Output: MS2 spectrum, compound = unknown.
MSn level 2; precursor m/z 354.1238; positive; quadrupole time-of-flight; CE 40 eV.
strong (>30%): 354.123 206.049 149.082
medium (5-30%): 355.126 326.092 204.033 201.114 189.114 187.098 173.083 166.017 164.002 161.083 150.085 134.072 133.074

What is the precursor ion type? [M+Na]+
Theoretical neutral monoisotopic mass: 331.1332
Identify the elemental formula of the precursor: C17H18FN3NaO3+
Assigned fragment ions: 326.092 C15H14FN3NaO3+; 149.082 C9H11NO+; 134.072 C7H8N3+
The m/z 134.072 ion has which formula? C7H8N3+
NEUTRAL_LOSSES: C2H4 (ethylene) to 326.092
Suggest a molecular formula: C17H18FN3O3
Sum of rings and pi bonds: 10
Which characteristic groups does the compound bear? amide; benzene ring; aryl fluoride
Report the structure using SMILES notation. O=C(NCC1CCOC1c1nc(C2CC2)no1)c1ccccc1F
